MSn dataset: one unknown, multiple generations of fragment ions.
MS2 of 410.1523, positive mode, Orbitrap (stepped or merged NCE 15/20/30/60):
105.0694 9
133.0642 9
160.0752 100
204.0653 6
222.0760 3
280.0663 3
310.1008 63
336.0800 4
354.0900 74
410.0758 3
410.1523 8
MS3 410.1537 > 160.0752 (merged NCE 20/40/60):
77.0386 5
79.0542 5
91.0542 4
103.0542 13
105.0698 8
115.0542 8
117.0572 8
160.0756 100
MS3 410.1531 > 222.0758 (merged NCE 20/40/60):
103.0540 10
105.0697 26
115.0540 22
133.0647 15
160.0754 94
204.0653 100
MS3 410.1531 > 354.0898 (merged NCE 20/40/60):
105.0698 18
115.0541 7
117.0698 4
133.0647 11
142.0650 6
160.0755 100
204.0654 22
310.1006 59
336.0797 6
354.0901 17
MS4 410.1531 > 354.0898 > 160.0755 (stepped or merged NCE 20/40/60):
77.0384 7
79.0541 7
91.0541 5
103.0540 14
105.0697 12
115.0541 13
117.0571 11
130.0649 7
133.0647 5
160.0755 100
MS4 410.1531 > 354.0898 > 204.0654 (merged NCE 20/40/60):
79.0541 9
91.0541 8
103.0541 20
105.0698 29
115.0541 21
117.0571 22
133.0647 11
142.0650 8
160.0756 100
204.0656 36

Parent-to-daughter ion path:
C22H24N3O3S+ -(C12H14N2O2S)-> C10H10NO+
C22H24N3O3S+ -(C4H8)-> C18H16N3O3S+ -(C8H6N2O2S)-> C10H10NO+
C22H24N3O3S+ -(C4H8)-> C18H16N3O3S+ -(C7H6N2S)-> C11H10NO3+
ADDUCT	[M+H]+
FORMULA	C22H23N3O3S
SMILES	CC(C)(C)OC(=O)N1CCc2cccc(C(=O)Nc3nc4ccccc4s3)c2C1
